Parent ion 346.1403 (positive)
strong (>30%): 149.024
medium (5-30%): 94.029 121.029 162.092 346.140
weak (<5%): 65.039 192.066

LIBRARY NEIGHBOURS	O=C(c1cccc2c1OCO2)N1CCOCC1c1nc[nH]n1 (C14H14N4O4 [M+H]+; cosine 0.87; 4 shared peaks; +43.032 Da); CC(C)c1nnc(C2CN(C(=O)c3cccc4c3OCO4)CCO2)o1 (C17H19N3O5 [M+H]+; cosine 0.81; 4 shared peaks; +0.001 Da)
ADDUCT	[M+H]+
FORMULA	C17H19N3O5
RDBE	10
SMILES	CC(C)c1nnc(C2CN(C(=O)c3ccc4c(c3)OCO4)CCO2)o1
INSTRUMENT	Bruker timsTOF Pro 2
COLLISION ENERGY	20/40/60 eV combined
CCS	181.1
